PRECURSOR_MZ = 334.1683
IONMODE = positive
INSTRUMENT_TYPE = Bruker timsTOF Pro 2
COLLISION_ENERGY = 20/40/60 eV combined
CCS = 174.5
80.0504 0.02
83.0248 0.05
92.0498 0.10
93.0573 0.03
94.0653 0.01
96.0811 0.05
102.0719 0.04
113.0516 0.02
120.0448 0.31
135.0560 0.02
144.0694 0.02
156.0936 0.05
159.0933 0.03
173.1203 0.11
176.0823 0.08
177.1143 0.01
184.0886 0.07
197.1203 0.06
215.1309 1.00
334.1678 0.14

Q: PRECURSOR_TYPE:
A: [M+H]+
Q: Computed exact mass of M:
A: 333.1601
Q: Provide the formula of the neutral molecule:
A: C16H20FN5O2
Q: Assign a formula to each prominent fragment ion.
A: 215.1309 C9H16FN4O+; 173.1203 C7H14FN4+; 120.0448 C7H6NO+
Q: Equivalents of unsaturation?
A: 9
Q: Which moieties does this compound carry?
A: amide, pyridine, pyrrolidine
Q: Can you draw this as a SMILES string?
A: Cc1nnc(N2CC(F)CC2CN(C)C(=O)Cc2cccnc2)o1
